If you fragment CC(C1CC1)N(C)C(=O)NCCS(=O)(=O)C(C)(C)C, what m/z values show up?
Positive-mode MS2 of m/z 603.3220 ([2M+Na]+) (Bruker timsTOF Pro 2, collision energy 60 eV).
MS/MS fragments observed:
- high (30-100%): 157.9887 [C3H5NNaO3S+]; 257.0928 [C9H18N2NaO3S+]
- mid (5-30%): 100.1123 [C6H14N+]
- low (0-5%): 214.0504 [C7H13NNaO3S+]; 189.0313; 122.0943 [C6H13NNa+]
Ion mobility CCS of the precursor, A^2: 238.9
